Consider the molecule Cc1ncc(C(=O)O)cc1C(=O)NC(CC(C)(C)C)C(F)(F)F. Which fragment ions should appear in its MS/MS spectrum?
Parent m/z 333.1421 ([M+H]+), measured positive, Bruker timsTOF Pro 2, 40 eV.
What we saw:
over 30%:
136.0398 [C7H6NO2+],164.0349 [C8H6NO3+]
5 to 30%:
108.0449 [C6H6NO+],144.0814,333.1437 [C15H20F3N2O3+]
up to 5%:
80.0495 [C5H6N+],92.0497 [C6H6N+],138.0555 [C7H8NO2+],166.0508 [C8H8NO3+],168.1141,181.0616 [C8H9N2O3+]
Collision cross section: 178.7
